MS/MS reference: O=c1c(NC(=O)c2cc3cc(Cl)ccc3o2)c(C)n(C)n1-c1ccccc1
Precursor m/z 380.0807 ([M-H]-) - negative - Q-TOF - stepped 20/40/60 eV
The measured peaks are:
strong (>30%): 150.9950 [C8H4ClO-]
medium (5-30%): 131.0628 228.0767 [C12H10N3O2-] 228.0808 365.0543 [C19H12ClN3O3-] 380.0773 [C20H15ClN3O3-]
weak (<5%): 115.0175 [C8H3O-] 228.0720
